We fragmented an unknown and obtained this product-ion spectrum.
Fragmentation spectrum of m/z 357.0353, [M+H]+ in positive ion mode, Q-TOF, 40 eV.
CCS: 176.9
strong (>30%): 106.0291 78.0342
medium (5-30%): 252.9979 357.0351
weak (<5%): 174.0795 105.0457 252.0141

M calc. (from [M+H]+): 357.0353 - 1.0073 = 356.0280 Da
The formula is C16H13BrN4O (+2.1 ppm, RDBE 12).
Main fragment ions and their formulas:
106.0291 C6H4NO+, loss of C10H10BrN3
78.0342 C5H4N+, loss of C11H10BrN3O
Annotation: Cc1cc(NC(=O)c2cccnc2)n(-c2cccc(Br)c2)n1, C16H13BrN4O
